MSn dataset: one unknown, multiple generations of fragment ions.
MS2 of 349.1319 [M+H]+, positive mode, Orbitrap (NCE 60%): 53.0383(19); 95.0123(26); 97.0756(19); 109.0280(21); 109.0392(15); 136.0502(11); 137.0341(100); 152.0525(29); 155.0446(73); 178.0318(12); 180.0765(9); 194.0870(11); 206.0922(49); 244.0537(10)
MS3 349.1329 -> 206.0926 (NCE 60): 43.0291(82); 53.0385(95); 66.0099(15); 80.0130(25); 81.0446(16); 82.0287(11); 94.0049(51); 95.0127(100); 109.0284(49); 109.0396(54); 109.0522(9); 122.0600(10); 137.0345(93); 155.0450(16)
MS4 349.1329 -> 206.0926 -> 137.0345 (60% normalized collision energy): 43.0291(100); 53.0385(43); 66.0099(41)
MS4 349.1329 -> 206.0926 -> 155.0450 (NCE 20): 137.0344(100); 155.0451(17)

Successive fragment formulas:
C16H21N4O3S+ -(C6H9NOS)-> C10H12N3O2+ -(C4H7N)-> C6H5N2O2+
{"formula": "C16H20N4O3S", "smiles": "Cn1nc(C(=O)N2CCN(CC(O)c3cccs3)CC2)ccc1=O"}
